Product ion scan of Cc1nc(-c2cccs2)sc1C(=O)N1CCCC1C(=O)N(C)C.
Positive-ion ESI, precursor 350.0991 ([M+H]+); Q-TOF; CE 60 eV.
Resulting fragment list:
s, 30-100%: [72.0448; 110.0071; 126.9680; 138.9680; 179.9947]
m, 5-30%: [70.0660; 70.9955; 136.0224; 140.9638; 181.9911; 182.0105; 207.9888]
